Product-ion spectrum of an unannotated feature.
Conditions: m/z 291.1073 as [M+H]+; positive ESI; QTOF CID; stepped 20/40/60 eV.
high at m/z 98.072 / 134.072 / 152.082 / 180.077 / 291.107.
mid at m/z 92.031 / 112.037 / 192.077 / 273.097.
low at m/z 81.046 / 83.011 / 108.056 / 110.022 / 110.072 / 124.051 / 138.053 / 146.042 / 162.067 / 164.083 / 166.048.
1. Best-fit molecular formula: C11H13F3N4O2
2. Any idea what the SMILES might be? Cc1cc(NC(=O)C2CC(=O)N(CC(F)(F)F)C2)[nH]n1
